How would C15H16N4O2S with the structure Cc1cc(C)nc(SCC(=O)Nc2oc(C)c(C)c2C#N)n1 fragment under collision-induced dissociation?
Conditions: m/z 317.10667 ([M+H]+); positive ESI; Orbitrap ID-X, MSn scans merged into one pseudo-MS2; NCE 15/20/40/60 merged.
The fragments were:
{"m_z": [94.06493,153.04787,178.04327,181.04292,256.05379,272.08525,285.05677,300.08008], "relInt": [25.6,38.8,7.9,24.7,14.8,36.1,8.4,100.0], "annotation": ["C6H8N+","C7H9N2S+","C8H8N3S+","C8H9N2OS+","C13H10N3OS+","C14H14N3OS+","C14H11N3O2S+","C15H14N3O2S+"]}
